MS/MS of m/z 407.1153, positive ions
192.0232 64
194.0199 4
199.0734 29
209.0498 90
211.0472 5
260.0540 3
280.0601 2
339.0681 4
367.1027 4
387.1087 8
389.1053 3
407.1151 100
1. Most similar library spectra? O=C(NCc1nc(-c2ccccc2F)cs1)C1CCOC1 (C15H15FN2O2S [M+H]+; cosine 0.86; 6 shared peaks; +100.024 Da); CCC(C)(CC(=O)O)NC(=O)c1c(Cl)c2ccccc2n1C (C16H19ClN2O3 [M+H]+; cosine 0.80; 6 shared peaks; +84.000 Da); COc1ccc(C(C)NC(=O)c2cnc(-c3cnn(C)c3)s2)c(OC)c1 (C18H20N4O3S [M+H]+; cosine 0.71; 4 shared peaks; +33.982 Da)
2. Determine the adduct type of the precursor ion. [M+H]+
3. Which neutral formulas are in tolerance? C19H17F3N4OS (+1.2 ppm), C14H25Cl2FN2O6 (+1.6 ppm), C15H19N8O2PS (-2.2 ppm); 203 CHNOPSFCl formulas within 10 ppm
4. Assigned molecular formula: C19H17F3N4OS
5. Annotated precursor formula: C19H18F3N4OS+
6. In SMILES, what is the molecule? Cn1cc(-c2nc(C(=O)NCC3(c4cccc(C(F)(F)F)c4)CC3)cs2)cn1
7. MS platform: Bruker timsTOF Pro 2
8. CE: 20 eV
9. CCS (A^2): 192.2
